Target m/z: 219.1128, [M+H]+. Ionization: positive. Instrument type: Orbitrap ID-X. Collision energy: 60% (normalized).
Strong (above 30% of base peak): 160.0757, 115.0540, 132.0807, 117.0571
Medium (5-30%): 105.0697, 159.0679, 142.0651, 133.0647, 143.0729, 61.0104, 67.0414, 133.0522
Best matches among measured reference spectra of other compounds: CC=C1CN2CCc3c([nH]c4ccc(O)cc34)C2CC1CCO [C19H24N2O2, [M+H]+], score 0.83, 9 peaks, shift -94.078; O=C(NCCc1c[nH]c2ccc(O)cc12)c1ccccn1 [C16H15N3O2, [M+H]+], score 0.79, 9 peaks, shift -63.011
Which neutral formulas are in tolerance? C12H14N2O2 (0.0 ppm), C7H15ClN6 (+3.9 ppm)
Proposed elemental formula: C12H14N2O2
What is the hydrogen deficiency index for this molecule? 7
Natural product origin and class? Alkaloids; Tryptophan alkaloids
Please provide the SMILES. CC(=O)NCCc1c[nH]c2ccc(O)cc12
Name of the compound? N-Acetyl-5-hydroxytryptamine
